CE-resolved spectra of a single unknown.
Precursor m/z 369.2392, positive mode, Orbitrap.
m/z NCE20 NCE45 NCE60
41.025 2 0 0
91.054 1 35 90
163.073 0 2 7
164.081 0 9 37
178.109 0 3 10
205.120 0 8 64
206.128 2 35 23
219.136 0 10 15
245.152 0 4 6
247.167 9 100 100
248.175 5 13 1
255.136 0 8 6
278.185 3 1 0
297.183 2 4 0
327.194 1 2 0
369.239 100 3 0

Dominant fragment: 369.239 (C20H29N6O+) at low energy, 247.167 (C12H19N6+) at high energy.
Question: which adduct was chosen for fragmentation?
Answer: [M+H]+
Question: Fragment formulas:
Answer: 247.167 C12H19N6+, 219.136 C10H15N6+, 205.120 C9H13N6+, 91.054 C7H7+
Question: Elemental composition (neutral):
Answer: C20H28N6O
Question: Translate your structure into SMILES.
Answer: CCC(CO)Nc1nc(N(C)Cc2ccccc2)c2ncn(C(C)C)c2n1
Question: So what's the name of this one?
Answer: Aftin-4
